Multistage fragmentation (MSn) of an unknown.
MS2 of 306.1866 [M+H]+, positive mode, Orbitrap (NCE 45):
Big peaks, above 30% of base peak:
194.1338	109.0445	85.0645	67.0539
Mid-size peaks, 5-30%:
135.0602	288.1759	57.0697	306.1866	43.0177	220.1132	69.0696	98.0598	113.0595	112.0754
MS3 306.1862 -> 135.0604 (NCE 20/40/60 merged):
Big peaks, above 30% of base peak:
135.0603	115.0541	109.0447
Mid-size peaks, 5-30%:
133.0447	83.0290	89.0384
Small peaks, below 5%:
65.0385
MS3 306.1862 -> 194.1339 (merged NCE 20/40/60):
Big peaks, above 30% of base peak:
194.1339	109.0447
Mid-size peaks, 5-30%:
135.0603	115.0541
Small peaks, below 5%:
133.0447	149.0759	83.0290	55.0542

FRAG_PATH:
C18H25FNO2+ -(C9H17NO2)-> C9H8F+
C18H25FNO2+ -(C6H8O2)-> C12H17FN+
What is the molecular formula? C18H24FNO2
Give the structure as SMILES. O=C(C1CCOCC1)N1CCCCC(c2ccc(F)cc2)C1
